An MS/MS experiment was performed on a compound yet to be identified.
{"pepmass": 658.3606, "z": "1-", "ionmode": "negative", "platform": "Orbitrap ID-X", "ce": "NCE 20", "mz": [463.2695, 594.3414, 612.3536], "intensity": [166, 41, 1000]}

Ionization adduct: [M+HCOO]-. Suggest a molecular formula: C36H47N5O4. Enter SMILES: CC(C)(C)NC(=O)C1CN(Cc2cccnc2)CCN1CC(O)CC(Cc1ccccc1)C(=O)NC1c2ccccc2CC1O. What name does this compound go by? indinavir.
